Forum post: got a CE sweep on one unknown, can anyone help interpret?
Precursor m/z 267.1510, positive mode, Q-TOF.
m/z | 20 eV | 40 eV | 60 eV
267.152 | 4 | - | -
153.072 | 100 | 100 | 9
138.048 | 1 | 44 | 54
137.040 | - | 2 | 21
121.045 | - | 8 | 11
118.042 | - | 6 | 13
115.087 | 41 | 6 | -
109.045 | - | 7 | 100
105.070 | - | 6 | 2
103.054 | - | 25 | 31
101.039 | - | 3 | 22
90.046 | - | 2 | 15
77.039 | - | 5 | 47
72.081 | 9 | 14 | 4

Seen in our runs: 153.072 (C9H10FO+) tops the low-energy scan, 109.045 (C7H6F+) tops the high-energy scan.
1. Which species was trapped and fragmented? [M+H]+
2. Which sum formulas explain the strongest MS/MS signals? 153.072 C9H10FO+, 138.048 C8H7FO+, 137.040 C8H6FO+, 121.045 C8H6F+, 118.042 C8H6O+, 115.087 C5H11N2O+, 109.045 C7H6F+, 103.054 C8H7+
3. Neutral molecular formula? C14H19FN2O2
4. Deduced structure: C=C(C)CNC(=O)NC(C)c1ccc(OC)c(F)c1
